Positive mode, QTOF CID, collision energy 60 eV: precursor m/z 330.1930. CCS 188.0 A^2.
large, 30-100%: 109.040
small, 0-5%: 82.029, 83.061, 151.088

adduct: [M+H]+
formula: C17H23N5O2
smiles: Cc1nn(C(C)C)cc1C(=O)Nc1ccc(N2CCOCC2)cn1
